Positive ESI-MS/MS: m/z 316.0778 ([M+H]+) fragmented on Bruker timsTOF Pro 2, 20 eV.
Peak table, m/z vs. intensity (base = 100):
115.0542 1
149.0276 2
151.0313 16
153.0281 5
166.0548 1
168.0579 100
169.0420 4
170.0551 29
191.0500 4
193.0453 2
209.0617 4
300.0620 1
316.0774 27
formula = C14H18ClNO3S
precursor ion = C14H19ClNO3S+
smiles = CCCS(=O)(=O)CC(=O)NC1CC1c1cccc(Cl)c1
